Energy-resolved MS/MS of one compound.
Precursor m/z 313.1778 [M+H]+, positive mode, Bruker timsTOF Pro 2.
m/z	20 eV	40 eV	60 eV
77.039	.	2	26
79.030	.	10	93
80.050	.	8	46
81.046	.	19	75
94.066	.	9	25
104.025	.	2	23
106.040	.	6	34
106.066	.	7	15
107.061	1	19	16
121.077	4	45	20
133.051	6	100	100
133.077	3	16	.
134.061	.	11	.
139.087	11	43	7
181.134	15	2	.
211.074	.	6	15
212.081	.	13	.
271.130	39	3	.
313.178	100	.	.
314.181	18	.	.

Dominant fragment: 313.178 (C16H21N6O+) at low energy, 133.051 (C6H5N4+) at high energy.
Major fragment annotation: 271.130 C13H15N6O+, 211.074 C10H7N6+, 181.134 C10H17N2O+, 139.087 C7H11N2O+, 134.061 C8H8NO+, 133.077 C8H9N2+, 133.051 C6H5N4+, 121.077 C7H9N2+
Give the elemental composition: C16H20N6O
2D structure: CC(C)n1cc(C2CN(c3nccnc3C#N)CC2CO)cn1
